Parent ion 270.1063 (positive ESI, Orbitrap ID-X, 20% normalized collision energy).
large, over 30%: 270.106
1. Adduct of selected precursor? [M]+
2. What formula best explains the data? C15H16N3S+
